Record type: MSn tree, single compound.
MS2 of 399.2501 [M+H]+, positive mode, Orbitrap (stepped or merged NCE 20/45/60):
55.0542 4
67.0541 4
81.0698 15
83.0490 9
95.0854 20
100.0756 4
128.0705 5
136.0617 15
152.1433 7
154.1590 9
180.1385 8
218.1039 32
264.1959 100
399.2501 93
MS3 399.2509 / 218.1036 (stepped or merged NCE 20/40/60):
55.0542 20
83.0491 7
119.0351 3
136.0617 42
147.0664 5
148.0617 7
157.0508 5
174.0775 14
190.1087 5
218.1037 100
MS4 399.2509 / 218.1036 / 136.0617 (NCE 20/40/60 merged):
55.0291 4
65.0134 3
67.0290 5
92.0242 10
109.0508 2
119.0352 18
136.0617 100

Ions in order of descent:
C21H31N6O2+, minus C11H19NO gives C10H12N5O+, minus C5H6O gives C5H6N5+
Question: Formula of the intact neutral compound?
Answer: C21H30N6O2
Question: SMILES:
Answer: Nc1ncnc2c1ncn2CC1CCC(C(=O)N2CCCC3(CCCCC3)C2)O1
